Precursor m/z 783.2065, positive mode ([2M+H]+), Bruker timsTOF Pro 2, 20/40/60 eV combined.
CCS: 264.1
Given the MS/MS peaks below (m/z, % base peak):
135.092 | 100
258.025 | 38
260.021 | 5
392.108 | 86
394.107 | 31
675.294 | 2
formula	C18H16ClF2N5O
precursor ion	C36H33Cl2F4N10O2+
smiles	Cn1ncc2c1CCCC2Nc1cnn(-c2ccc(F)cc2F)c(=O)c1Cl
